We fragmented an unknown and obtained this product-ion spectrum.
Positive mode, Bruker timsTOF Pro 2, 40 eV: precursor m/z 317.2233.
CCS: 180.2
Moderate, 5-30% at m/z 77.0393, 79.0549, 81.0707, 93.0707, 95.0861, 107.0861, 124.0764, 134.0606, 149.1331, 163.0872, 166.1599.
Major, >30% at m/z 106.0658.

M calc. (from [M+H]+): 317.2233 - 1.0073 = 316.2160 Da
13 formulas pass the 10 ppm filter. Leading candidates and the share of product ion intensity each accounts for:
C12H28N8S +0.8 ppm, 82%
C19H28N2O2 +3.0 ppm, 100%
C12H25FN8O +7.9 ppm, 84%
C14H26F2N6 -8.5 ppm, 82%
C19H28N2O2 accounts for the largest share of fragment intensity and is selected (+3.0 ppm, RDBE 7).
Top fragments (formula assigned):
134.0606 C8H8NO+, loss of C11H21NO
107.0861 C8H11+, loss of C11H18N2O2
106.0658 C7H8N+, loss of C12H21NO2
93.0707 C7H9+, loss of C12H20N2O2
81.0707 C6H9+, loss of C13H20N2O2
79.0549 C6H7+, loss of C13H22N2O2
77.0393 C6H5+, loss of C13H24N2O2
Substructures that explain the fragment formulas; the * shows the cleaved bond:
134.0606 *C(=O)c1ccc(C)c(C)n1
106.0658 *c1ccc(C)c(C)n1
93.0707 *C1CCC(C)CC1*
The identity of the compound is Cc1ccc(C(=O)N2CCCC2C2CC(C)CCC2O)nc1C, formula C19H28N2O2.
Note: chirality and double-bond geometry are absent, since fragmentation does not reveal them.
